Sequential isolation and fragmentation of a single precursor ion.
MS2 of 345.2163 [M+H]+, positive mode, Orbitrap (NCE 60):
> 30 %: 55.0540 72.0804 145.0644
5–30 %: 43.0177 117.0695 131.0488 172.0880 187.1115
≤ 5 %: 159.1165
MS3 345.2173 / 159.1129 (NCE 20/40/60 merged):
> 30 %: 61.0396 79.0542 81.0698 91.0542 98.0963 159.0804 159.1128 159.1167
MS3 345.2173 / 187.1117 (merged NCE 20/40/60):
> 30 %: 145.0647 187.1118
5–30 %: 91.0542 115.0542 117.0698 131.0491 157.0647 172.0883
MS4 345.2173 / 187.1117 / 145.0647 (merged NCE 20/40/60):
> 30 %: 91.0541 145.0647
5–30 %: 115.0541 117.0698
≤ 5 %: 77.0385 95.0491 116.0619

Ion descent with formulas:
C20H29N2O3+, minus C13H14O gives C7H15N2O2+
C20H29N2O3+, minus C7H14N2O2 gives C13H15O+, minus C3H6 gives C10H9O+
Q: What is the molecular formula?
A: C20H28N2O3
Q: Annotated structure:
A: Cc1c(C(NC(=O)NC2CCC(O)CC2)C(C)C)oc2ccccc12
